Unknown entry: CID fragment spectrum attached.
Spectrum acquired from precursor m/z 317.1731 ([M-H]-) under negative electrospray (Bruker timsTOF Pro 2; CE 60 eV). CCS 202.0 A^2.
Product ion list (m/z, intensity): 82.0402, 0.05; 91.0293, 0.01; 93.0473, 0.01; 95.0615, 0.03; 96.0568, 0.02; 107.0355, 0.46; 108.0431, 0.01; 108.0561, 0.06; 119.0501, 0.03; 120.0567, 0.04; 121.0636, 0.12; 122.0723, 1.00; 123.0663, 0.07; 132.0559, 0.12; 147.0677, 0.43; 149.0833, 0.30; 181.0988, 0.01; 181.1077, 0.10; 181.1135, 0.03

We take [M-H]-, so the intact neutral weighs 317.1731 + 1.0073 = 318.1804 Da.
Mass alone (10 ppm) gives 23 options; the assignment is C15H22N6O2, error -0.1 ppm, RDBE 8.
Reading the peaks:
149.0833 C7H9N4-, loss of C8H12N2O2
147.0677 C7H7N4-, loss of C8H14N2O2
132.0559 C7H6N3-, loss of C8H15N3O2
122.0723 C6H8N3-, loss of C9H13N3O2
107.0355 C4H3N4-, loss of C11H18N2O2
Each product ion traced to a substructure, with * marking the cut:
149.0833 *C1CC(c2nc(C)n[nH]2)N(*)C1
147.0677 *C1CC(c2nc(C)n[nH]2)N(*)C1
Record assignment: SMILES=COC1CC(c2nc(C)n[nH]2)N(C(=O)Cn2nc(C)cc2C)C1; formula=C15H22N6O2
